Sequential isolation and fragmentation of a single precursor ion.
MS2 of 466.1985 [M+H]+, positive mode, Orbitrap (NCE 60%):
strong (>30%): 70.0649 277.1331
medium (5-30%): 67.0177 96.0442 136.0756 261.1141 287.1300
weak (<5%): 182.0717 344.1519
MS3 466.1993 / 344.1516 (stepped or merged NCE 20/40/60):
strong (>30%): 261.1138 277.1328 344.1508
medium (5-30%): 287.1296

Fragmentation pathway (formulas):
C26H24N7O2+, minus C6H6N2O gives C20H18N5O+
FORMULA	C26H23N7O2
NAME	Acalabrutinib
SMILES	CC#CC(=O)N1CCCC1c1nc(-c2ccc(C(=O)Nc3ccccn3)cc2)c2c(N)nccn12
